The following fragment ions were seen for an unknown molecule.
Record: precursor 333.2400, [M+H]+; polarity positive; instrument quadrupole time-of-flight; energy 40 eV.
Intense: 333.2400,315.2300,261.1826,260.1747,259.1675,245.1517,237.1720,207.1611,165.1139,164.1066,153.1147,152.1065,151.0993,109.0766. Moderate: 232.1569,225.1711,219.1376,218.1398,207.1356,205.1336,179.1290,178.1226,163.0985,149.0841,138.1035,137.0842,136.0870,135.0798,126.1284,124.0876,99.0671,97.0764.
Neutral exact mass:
332.2325
Best-matching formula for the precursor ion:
C17H29N6O+
Assign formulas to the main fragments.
315.2300 C17H27N6+; 261.1826 C13H21N6+; 245.1517 C12H17N6+; 165.1139 C8H13N4+; 109.0766 C6H9N2+
Interpret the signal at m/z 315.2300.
C17H27N6+
Which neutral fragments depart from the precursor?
H2O (water) to 315.2300
Neutral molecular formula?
C17H28N6O
Equivalents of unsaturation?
7
Can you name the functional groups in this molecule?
aniline nitrogen, morpholine, pyrazole
Can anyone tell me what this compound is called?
4-{5-[(3,5-dimethyl-1H-pyrazol-1-yl)methyl]-4-methyl-4H-1,2,4-triazol-3-yl}-2,2,6,6-tetramethylmorpholine
Structure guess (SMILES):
Cc1cc(C)n(Cc2nnc(N3CC(C)(C)OC(C)(C)C3)n2C)n1
